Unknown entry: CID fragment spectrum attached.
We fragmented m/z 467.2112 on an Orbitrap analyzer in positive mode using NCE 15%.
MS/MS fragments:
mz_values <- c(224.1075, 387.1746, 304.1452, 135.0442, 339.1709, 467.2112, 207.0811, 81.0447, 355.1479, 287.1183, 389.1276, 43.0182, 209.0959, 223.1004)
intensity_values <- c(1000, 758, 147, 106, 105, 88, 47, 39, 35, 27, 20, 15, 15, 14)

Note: [M+H]+ assumed; M = 467.2112 - 1.0073 = 466.2039 Da.
Elemental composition C25H30N4O3S (+0.1 ppm, RDBE 13), picked from 113 formulas within 5 ppm.
Fragment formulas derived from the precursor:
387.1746 C21H27N2O3S+, loss of C4H4N2
355.1479 C20H23N2O2S+, loss of C5H8N2O
339.1709 C20H23N2O3+, loss of C5H8N2S
304.1452 C19H18N3O+, loss of C6H13NO2S
224.1075 C15H14NO+, loss of C10H17N3O2S
207.0811 C15H11O+, loss of C10H20N4O2S
81.0447 C4H5N2+, loss of C21H26N2O3S
Fragments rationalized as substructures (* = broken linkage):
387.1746 *NCc1ccc(C(=O)NC(CCSC)C(=O)OC)c(-c2ccccc2C)c1
355.1479 *NCc1ccc(C(=O)NC(CCSC)C(*)=O)c(-c2ccccc2C)c1
304.1452 *C(=O)c1ccc(CNCc2cnc[nH]2)cc1-c1ccccc1C
207.0811 *Cc1ccc(C(*)=O)c(-c2ccccc2C)c1
What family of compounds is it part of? Organic acids and derivatives > Carboxylic acids and derivatives > Amino acids, peptides, and analogues
Record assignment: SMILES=COC(=O)C(CCSC)NC(=O)c1ccc(CNCc2cnc[nH]2)cc1-c1ccccc1C; formula=C25H30N4O3S
